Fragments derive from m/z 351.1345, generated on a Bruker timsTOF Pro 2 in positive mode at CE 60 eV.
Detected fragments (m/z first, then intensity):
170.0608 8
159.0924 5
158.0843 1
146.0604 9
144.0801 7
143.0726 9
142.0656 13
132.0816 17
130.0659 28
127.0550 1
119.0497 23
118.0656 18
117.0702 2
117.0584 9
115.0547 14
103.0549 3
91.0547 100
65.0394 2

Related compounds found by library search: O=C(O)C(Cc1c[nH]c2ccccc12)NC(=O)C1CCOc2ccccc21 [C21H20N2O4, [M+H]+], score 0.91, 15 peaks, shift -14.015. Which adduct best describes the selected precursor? [M+H]+. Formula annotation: C20H18N2O4. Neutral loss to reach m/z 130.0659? C11H11NO4. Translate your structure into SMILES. O=C(O)C(Cc1c[nH]c2ccccc12)NC(=O)C1COc2ccccc21.
